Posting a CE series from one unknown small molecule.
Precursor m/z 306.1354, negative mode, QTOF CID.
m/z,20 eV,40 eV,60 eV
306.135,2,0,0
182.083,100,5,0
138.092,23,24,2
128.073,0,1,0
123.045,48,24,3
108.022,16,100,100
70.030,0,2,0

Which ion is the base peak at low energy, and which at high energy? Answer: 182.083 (C9H12NO3-) and 108.022 (C6H4O2-), respectively.
What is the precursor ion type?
[M-H]-
Give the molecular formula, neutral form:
C16H21NO5
Structure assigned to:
1-[3-(2-methoxyphenoxy)propanoyl]piperidine-3-carboxylic acid
Give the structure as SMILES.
COc1ccccc1OCCC(=O)N1CCCC(C(=O)O)C1
